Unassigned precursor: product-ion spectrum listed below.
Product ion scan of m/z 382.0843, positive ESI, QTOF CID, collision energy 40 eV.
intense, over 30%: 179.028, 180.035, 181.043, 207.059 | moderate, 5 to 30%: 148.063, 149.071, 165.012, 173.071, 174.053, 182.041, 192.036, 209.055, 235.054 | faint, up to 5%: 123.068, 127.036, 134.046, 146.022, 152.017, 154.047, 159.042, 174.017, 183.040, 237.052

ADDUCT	[M+H]+
FORMULA	C17H14F3N3O2S
SMILES	COc1ccc2nc(SC(C)C(=O)Nc3ccc(F)c(F)c3F)[nH]c2c1
